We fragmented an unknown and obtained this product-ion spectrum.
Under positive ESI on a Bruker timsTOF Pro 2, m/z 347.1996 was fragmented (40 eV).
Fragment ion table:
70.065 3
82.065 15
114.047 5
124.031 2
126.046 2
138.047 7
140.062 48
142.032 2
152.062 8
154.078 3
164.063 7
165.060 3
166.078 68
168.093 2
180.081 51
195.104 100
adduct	[M+H]+
formula	C17H23FN6O
groups	tertiary amine; aniline nitrogen; piperazine; pyrazole; pyrimidine; aryl fluoride
smiles	Cn1nccc1C1OCCC1CN1CCN(c2ncc(F)cn2)CC1
